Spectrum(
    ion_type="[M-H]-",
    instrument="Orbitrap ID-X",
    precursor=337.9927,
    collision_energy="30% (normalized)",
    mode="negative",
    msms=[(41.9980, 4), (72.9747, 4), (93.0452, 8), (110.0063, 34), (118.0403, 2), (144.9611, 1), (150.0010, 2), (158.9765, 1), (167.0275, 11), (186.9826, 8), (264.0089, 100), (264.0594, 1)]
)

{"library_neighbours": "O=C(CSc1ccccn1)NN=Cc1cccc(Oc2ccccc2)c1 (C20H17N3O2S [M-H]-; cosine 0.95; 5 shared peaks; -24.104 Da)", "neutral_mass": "339.0000", "formula": "C14H11Cl2N3OS", "fragments": "110.0063 C5H4NS-; 72.9747 C2HOS-; 41.9980 CNO-", "diagnostic_ions": "41.9980 = cyanate", "smiles": "O=C(CSc1ccccn1)NN=Cc1ccc(Cl)c(Cl)c1"}
